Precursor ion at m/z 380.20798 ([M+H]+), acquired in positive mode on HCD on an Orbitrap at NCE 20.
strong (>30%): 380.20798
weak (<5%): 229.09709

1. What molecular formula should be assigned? C21H25N5O2
2. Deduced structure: CN(C)c1cc(CNC(=O)c2ccc3c(c2)[nH]c(=O)n3C2CCCC2)ccn1
